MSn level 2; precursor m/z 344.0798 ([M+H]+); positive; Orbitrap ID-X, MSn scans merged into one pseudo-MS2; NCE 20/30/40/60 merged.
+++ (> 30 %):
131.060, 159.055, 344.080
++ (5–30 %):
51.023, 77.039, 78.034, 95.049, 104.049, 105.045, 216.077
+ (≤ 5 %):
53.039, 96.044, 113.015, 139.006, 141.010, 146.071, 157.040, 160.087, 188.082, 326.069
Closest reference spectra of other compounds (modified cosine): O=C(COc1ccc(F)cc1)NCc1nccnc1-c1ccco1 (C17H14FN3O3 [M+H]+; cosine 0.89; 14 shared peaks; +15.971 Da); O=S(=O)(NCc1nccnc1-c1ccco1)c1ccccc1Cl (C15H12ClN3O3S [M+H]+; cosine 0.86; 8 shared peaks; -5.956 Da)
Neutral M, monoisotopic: 343.0724
Which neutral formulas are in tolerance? C17H14ClN3O3 (+0.5 ppm), C12H11F2N5O5 (-0.9 ppm), C11H19Cl2F4NO2 (-1.1 ppm), C12H14ClF4N3O2 (+4.2 ppm), C12H23Cl2N3S2 (+4.3 ppm); 45 CHNOPSFCl formulas within 5 ppm
What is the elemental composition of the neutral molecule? C17H14ClN3O3
Q: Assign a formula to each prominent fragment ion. 159.055 C9H7N2O+; 131.060 C8H7N2+; 104.049 C7H6N+; 78.034 C5H4N+; 77.039 C6H5+
Identify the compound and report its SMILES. C(Oc1ccc(Cl)cc1)C(=O)NCc1nccnc1-c1ccoc1
